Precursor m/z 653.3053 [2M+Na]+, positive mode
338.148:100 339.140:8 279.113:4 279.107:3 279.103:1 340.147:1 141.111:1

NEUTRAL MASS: 315.1583
FORMULA: C17H21N3O3
FRAGMENTS: 338.148 C17H21N3NaO3+; 279.113 C17H15N2O2+
SMILES: COc1cccc2c(N3CCCC(O)(CC(N)=O)C3)nccc12
NAME: 2-[3-hydroxy-1-(5-methoxyisoquinolin-1-yl)piperidin-3-yl]acetamide
INSTRUMENT: Bruker timsTOF Pro 2
COLLISION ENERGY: 40 eV
CCS: 248.4
